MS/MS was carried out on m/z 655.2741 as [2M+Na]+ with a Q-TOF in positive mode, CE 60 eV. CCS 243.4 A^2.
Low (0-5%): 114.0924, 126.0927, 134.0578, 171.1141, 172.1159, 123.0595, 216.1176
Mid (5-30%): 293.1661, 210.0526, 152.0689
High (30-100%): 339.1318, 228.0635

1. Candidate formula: C17H20N2O4
2. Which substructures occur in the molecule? carboxylic acid; amide; lactam; benzene ring; pyrrolidine
3. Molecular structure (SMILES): O=C(O)CC1CCCN1C(=O)CN1C(=O)CCc2ccccc21
